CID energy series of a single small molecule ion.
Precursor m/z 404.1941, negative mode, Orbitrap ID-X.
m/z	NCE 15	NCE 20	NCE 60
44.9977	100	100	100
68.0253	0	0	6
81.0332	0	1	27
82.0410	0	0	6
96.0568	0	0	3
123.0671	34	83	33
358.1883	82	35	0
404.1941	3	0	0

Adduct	[M+HCOO]-
Formula	C18H25N5O3
Smiles	COc1ccc(CC(C)CNC(=O)N2CCn3cnnc3C2)cc1OC
